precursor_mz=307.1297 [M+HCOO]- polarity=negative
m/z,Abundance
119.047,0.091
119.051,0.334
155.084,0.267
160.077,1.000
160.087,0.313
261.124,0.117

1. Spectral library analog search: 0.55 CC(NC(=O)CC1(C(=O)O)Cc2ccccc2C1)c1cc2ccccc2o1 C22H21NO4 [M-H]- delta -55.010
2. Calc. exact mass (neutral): 262.1317
3. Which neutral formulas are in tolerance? C14H18N2O3 (-0.9 ppm), C8H19N6O2P (+3.0 ppm), C9H18F4N2O2 (+4.0 ppm), C14H21ClF2 (+5.8 ppm); 13 CHNOPSFCl formulas within 10 ppm
4. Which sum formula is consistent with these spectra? C14H18N2O3
5. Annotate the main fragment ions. 261.124 C14H17N2O3-, 160.077 C10H10NO-, 119.051 C8H7O-
6. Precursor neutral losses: CH2O2 (formic acid from the adduct) to 261.124
7. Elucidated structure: CC(CO)NC(=O)NC(C)c1cc2ccccc2o1
8. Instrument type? Bruker timsTOF Pro 2
9. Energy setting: 20/40/60 eV combined
10. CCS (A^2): 176.2
